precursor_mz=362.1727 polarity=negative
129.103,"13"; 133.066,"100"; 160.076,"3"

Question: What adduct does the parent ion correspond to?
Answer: [M+HCOO]-
Question: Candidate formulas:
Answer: C17H23N3O3 (+1.8 ppm), C15H28NO4P (-3.5 ppm), C13H27F3NO2P (+4.2 ppm), C12H24ClN7O (+4.4 ppm), C12H23F4N3O2 (+5.9 ppm); 22 CHNOPSFCl formulas within 10 ppm
Question: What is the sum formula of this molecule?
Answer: C17H23N3O3
Question: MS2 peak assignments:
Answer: 160.076 C10H10NO-, 133.066 C9H9O-, 129.103 C6H13N2O-
Question: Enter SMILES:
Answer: Cc1c(CNC(=O)NCCNC(=O)C(C)C)oc2ccccc12
Question: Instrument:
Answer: Bruker timsTOF Pro 2
Question: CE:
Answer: 60 eV
Question: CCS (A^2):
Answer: 193.4
